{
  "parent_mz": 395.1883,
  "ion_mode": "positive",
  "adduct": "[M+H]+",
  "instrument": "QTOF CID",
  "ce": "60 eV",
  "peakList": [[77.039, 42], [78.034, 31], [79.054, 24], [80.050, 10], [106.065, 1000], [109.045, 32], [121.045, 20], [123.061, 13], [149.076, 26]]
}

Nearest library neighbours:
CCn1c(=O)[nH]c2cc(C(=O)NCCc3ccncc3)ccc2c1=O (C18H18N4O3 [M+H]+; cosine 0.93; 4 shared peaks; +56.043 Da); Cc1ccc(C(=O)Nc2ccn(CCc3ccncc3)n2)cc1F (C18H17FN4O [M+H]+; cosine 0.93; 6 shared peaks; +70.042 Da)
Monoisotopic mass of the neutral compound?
394.1805
Determine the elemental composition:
C22H23FN4O2
Please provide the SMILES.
O=C(Nc1ccn(CCc2ccncc2)n1)C1(c2ccc(F)cc2)CCOCC1
